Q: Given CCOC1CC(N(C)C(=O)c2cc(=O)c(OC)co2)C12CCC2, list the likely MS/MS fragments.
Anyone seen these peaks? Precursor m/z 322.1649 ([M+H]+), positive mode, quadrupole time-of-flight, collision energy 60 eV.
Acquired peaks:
m=68.997 i=136
m=77.039 i=313 [C6H5+]
m=91.055 i=275 [C7H7+]
m=98.036 i=274 [C5H6O2+]
m=112.016 i=330 [C5H4O3+]
m=126.032 i=813 [C6H6O3+]
m=127.039 i=270 [C6H7O3+]
m=141.055 i=999
